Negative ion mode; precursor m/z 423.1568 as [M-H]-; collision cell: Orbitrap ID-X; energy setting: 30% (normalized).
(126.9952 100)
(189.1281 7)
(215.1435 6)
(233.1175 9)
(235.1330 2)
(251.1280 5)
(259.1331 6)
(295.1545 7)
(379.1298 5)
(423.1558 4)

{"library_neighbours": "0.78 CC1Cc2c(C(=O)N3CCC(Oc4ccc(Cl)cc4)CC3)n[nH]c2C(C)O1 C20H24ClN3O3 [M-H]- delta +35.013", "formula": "C22H29ClO6", "fragments": "295.1545 C16H23O5-, 233.1175 C14H17O3-, 126.9952 C6H4ClO-", "class": "Lipids and lipid-like molecules > Fatty Acyls > Eicosanoids", "smiles": "O=C(O)CCCC=CCC1C(O)CC(O)C1C=CC(O)COc1cccc(Cl)c1", "name": "cloprostenol"}
